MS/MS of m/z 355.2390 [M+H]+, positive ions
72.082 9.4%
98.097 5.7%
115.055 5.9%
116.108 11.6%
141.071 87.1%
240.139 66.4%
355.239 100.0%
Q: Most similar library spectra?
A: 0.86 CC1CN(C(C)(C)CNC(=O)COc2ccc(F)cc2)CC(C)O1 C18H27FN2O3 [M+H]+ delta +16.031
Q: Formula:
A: C22H30N2O2
Q: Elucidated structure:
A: CC1CN(C(C)(C)CNC(=O)Cc2cccc3ccccc23)CC(C)O1
Q: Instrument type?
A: Bruker timsTOF Pro 2
Q: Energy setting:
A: stepped 20/40/60 eV
Q: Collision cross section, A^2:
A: 185.4
